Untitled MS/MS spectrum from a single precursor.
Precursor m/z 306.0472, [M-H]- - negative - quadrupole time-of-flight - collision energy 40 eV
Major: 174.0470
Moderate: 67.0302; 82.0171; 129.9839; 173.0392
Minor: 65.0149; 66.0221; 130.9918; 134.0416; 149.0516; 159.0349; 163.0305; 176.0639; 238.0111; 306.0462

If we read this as [M-H]-, the neutral should be 306.0472 + 1.0073 = 307.0545 Da.
Formula: C12H10FN5O2S, +1.8 ppm, RDBE 10 (one of 62 candidates at 10 ppm).
Annotated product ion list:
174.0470 C9H5FN3-, loss of C3H4N2O2S
130.9918 C3H3N2O2S-, loss of C9H6FN3
67.0302 C3H3N2-, loss of C9H6FN3O2S
66.0221 C3H2N2-, loss of C9H7FN3O2S
Assigned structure O=S(=O)(Nc1cc(F)ccc1-n1cccn1)c1cn[nH]c1; molecular formula C12H10FN5O2S.
